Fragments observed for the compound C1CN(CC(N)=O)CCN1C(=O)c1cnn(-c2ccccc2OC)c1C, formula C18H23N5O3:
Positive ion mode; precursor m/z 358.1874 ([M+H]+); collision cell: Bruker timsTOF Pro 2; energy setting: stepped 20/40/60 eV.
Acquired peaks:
# large, >30%
215.083 [C12H11N2O2+]
# medium, 5-30%
172.064, 200.059
# small, <5%
143.061 [C9H7N2+], 144.067, 183.056 [C11H7N2O+], 358.189 [C18H24N5O3+]
Ion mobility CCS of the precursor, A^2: 196.1
